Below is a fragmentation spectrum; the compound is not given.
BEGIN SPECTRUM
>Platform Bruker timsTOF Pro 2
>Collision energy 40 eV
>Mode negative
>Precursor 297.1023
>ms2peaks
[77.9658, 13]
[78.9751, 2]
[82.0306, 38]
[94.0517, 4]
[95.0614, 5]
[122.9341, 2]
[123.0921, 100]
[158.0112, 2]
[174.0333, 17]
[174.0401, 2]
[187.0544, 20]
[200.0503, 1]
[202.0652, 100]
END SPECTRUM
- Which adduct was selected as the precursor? [M-H]-
- Predicted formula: C12H18N4O3S
- Output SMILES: N(Cc1ocnc1C)S(=O)(=O)c1c(C)nn(CC)c1C
